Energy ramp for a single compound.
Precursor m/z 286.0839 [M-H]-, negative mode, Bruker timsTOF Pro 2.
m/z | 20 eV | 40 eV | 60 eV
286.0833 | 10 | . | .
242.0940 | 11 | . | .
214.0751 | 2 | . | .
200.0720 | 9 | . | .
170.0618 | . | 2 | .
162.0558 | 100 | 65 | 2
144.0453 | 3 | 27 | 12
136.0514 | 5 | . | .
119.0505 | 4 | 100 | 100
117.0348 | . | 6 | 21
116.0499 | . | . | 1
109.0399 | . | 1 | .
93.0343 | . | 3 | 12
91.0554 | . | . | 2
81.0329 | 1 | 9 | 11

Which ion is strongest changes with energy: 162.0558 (C9H8NO2-) at the low end, 119.0505 (C8H7O-) at the high end.
fragments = 242.0940 C13H12N3O2-; 162.0558 C9H8NO2-; 144.0453 C9H6NO-; 119.0505 C8H7O-; 117.0348 C8H5O-; 93.0343 C6H5O-
formula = C14H13N3O4
smiles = O=C(O)Cn1ccc(NC(=O)C2Cc3ccccc3O2)n1
